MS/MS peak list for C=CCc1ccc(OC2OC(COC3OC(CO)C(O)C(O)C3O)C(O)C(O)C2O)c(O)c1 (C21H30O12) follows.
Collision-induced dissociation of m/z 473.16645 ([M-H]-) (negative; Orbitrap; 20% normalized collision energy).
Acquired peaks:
[89.02402, 9] | [101.02405, 6] | [119.03462, 7] | [125.02399, 5] | [149.06036, 100] | [179.05554, 7] | [221.06564, 6] | [323.09650, 15]
